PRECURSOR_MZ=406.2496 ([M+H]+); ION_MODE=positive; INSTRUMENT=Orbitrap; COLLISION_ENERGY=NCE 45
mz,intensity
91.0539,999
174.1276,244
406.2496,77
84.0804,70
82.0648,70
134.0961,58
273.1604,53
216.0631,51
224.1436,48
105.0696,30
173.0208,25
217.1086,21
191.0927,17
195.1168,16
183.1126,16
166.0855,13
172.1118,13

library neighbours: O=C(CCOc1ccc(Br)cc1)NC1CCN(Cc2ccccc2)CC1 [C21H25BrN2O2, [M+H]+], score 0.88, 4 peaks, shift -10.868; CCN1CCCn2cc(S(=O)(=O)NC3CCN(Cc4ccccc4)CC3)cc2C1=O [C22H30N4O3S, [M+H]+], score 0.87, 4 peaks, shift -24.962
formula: C25H31N3O2
fragments: 174.1276 C12H16N+, 91.0539 C7H7+, 84.0804 C5H10N+
smiles: O=C(NC1CCN(Cc2ccccc2)CC1)C1CC(=O)N(CCc2ccccc2)C1
name: N-(1-BENZYLPIPERIDIN-4-YL)-5-OXO-1-(2-PHENYLETHYL)PYRROLIDINE-3-CARBOXAMIDE
